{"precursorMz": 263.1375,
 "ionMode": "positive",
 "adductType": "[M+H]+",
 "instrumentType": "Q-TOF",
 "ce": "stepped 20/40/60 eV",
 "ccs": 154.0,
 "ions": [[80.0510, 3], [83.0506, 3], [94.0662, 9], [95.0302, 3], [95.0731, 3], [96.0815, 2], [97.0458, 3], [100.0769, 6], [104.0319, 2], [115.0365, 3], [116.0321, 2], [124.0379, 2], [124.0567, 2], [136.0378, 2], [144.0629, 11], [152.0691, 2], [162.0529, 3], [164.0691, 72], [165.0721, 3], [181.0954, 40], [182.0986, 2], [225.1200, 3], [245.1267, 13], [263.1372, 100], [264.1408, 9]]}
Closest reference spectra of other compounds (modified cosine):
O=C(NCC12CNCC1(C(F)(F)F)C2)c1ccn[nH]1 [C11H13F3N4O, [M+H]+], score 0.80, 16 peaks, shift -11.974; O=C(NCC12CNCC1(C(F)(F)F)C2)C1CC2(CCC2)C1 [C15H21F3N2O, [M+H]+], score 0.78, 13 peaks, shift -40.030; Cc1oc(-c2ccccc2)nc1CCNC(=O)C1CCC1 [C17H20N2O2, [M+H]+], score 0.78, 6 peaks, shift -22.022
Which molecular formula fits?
C12H17F3N2O
Structure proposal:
O=C(NCC12CNCC1(C(F)(F)F)C2)C1CCC1
